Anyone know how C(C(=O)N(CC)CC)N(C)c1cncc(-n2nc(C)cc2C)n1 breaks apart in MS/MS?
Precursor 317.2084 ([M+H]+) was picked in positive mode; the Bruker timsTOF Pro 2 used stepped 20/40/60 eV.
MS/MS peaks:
+++ (30-100%) at m/z 216.1258 [C11H14N5+],317.2100 [C16H25N6O+].
++ (5-30%) at m/z 109.0768 [C6H9N2+],173.0832 [C9H9N4+],244.1203 [C12H14N5O+].
+ (0-5%) at m/z 81.0456 [C4H5N2+],105.0453 [C6H5N2+],120.0563 [C6H6N3+],121.0768,132.0586,146.0721,175.0983 [C9H11N4+],189.1142 [C10H13N4+],202.1099 [C10H12N5+].
